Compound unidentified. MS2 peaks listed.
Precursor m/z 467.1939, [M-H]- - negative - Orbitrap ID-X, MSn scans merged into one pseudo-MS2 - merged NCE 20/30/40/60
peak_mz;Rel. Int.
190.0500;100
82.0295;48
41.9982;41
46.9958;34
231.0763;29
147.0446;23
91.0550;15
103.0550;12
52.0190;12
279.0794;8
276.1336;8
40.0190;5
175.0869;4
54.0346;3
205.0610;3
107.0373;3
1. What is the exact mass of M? 468.2009
2. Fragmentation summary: 147.0446 C9H7O2-; 82.0295 C4H4NO-; 41.9982 CNO-
3. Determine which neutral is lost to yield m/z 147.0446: C15H20N4O4
4. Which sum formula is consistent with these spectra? C24H28N4O6
5. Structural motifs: carboxylic acid, urea, benzene ring, piperazine
6. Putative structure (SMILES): O=C(O)C(Cc1ccccc1)NC(=O)N1CCN(C(=O)NC(Cc2ccccc2)C(=O)O)CC1
